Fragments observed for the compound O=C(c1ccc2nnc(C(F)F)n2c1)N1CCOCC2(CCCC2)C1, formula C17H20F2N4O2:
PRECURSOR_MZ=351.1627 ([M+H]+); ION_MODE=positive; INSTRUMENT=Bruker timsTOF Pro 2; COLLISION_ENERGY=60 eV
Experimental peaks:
{73.0202, 3%}
{78.0345, 13%}
{93.0453, 5%}
{95.0858, 8%}
{105.0453, 3%}
{120.0558, 3%}
{126.0467, 17%}
{146.0529, 100%}
{150.0467, 69%}
{168.0371, 16%}
{169.0447, 16%}
{170.0529, 63%}
{178.0420, 4%}
{183.0597, 8%}
{196.0666, 3%}
{198.0482, 42%}
CCS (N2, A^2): 182.4
